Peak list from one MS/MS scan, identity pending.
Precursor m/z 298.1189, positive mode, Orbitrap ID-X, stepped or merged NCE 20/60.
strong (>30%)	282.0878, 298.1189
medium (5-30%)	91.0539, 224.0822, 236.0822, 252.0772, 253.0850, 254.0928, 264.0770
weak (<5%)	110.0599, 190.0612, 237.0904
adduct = [M+H]+
formula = C16H15N3O3
smiles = COc1cc2ncnc(Nc3cccc(O)c3)c2cc1OC
name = whi-p180
